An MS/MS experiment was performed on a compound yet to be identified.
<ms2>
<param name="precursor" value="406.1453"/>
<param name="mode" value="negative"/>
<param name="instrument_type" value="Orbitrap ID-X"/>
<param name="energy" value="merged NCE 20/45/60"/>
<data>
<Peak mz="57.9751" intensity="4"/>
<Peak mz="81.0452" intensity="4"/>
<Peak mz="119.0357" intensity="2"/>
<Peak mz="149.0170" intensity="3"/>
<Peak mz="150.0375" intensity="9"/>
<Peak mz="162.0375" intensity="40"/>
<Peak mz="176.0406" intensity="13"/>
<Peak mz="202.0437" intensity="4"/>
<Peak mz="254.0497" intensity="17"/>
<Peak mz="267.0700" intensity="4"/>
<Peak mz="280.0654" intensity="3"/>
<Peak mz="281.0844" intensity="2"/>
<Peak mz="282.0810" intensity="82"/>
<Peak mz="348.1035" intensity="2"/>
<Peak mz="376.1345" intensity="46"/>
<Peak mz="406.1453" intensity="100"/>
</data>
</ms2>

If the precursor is [M-H]-, then M = 406.1453 + 1.0073 = 407.1526 Da.
Only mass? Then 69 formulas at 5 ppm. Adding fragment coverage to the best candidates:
C10H25ClF2N9O2P +0.1 ppm, 94%
C16H26FN3O6S -0.1 ppm, 98%
C20H21N7OS -0.6 ppm, 100%
C14H20F3N7O4 -0.8 ppm, 98%
C15H24F2N5O4P -2.0 ppm, 95%
Most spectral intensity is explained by C20H21N7OS; it sits at -0.6 ppm with RDBE 14.
Given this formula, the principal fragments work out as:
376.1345 C19H18N7S-, loss of formaldehyde (CH2O)
282.0810 C14H12N5S-, loss of C6H8N2O
267.0700 C14H11N4S-, loss of C6H9N3O
254.0497 C12H8N5S-, loss of C8H12N2O
202.0437 C10H8N3S-, loss of C10H12N4O
81.0452 C4H5N2-, loss of C16H15N5OS
Likely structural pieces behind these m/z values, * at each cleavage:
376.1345 *C(Nc1nc(-c2cnccn2)nc2sc3c(c12)CCCC3)c1cnn(C)c1
282.0810 *Nc1nc(-c2cnccn2)nc2sc3c(c12)CCCC3
267.0700 *c1nc(-c2cnccn2)nc2sc3c(c12)CCCC3
202.0437 *Nc1nc(*)nc2sc3c(c12)CCCC3
The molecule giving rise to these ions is Cn1cc(C(CO)Nc2nc(-c3cnccn3)nc3sc4c(c23)CCCC4)cn1 (C20H21N7OS).
